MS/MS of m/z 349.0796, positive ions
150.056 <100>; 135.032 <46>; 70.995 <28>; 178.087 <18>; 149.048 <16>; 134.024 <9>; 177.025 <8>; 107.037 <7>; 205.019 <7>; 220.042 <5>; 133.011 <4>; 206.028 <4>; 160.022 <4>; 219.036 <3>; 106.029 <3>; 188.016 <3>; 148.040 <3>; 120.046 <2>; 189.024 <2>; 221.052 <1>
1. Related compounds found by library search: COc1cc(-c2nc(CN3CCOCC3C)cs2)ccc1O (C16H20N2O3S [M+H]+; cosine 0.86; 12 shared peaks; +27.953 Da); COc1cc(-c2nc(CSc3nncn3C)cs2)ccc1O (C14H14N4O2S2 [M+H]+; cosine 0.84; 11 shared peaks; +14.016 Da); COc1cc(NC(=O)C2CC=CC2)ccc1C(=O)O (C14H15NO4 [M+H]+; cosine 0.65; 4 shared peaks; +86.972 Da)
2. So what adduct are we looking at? [M+H]+
3. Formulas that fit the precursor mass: C9H15F3N4O5S (+2.3 ppm), C15H16N4O2S2 (+2.5 ppm), C14H13ClN6O3 (-4.1 ppm), C11H16ClF3N2O5 (+6.7 ppm); 119 CHNOPSFCl formulas within 10 ppm
4. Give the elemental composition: C15H16N4O2S2
5. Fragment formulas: 220.042 C11H10NO2S+, 206.028 C10H8NO2S+, 160.022 C9H6NS+
6. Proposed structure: s1cc(CSc2nnc[nH]2)nc1-c1ccc(OCC)c(OC)c1
7. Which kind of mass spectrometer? Bruker timsTOF Pro 2
8. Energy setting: 60 eV
9. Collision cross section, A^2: 180.6
